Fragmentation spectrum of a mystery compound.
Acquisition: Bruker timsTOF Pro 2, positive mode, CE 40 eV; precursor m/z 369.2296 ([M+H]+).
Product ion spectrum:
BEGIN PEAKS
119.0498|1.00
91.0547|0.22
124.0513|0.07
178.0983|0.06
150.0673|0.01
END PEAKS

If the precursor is [M+H]+, then M = 369.2296 - 1.0073 = 368.2223 Da.
Even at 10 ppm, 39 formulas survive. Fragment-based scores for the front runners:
C18H29FN4O3 -0.1 ppm, 100%
C14H28N10S +1.1 ppm, 100%
C21H28N4O2 +3.0 ppm, 100%
C16H29ClN8 +5.3 ppm, 100%
C20H32O6 +6.6 ppm, 100%
No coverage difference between C21H28N4O2 and C20H32O6 was observed; formula = C21H28N4O2 (+3.0 ppm, RDBE 10).
Candidate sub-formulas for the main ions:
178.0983 C9H12N3O+, loss of C12H17NO
124.0513 C5H6N3O+, loss of C16H23NO
119.0498 C8H7O+, loss of C13H22N4O
91.0547 C7H7+, loss of C14H22N4O2
All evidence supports C21H28N4O2 with the connectivity Cc1ccccc1C(=O)NC1CCN(c2cncc(OCC(C)C)n2)CC1.
